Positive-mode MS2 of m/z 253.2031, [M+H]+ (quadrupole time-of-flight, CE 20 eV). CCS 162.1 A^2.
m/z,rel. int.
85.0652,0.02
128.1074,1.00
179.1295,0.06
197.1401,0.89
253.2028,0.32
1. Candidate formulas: C10H25FN4O2 (-1.3 ppm), C13H24N4O (+3.2 ppm)
2. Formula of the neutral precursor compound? C13H24N4O
3. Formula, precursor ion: C13H25N4O+
4. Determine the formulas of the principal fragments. 197.1401 C9H17N4O+; 179.1295 C9H15N4+; 128.1074 C7H14NO+
5. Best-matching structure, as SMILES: CC(O)C1CCN(Cc2ncnn2C(C)(C)C)C1
